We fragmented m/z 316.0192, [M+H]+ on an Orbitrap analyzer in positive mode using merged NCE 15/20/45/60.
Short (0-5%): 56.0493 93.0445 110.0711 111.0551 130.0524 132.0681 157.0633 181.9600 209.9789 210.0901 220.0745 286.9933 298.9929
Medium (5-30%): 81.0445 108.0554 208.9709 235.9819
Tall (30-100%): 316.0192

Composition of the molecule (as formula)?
C13H10BrN5
RDBE:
11
Tentative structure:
c1c(Br)ccc2ncnc(NCc3ncccn3)c12
